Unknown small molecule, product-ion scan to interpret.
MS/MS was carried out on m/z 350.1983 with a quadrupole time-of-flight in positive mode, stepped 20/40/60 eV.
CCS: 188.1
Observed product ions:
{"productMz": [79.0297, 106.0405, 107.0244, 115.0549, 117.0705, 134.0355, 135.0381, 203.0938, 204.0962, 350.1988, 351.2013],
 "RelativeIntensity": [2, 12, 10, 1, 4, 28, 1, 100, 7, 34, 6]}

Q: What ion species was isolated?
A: [M+H]+
Q: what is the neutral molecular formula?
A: C20H23N5O
Q: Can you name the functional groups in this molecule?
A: urea, benzene ring, pyridine
Q: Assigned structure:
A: CC(C)c1nnc2ccc(NC(=O)N(C)C3CCc4ccccc43)cn12
